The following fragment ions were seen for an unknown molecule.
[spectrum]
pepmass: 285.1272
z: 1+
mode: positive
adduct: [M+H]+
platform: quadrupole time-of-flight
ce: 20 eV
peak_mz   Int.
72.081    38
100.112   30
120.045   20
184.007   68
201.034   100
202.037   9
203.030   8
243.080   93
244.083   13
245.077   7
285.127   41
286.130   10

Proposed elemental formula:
C13H20N2O3S
Structure, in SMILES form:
CCCN(CCC)S(=O)(=O)c1ccc(C(N)=O)cc1
Proper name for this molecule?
4-(dipropylsulfamoyl)benzamide
